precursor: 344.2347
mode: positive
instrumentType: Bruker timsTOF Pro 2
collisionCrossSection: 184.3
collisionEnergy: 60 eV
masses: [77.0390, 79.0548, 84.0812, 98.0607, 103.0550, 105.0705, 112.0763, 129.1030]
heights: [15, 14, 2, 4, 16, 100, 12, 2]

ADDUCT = [M+H]+
FORMULA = C20H29N3O2
SMILES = CC(c1ccccc1)N(CC1CCC1)C(=O)NC1CCC(=O)N(C)C1
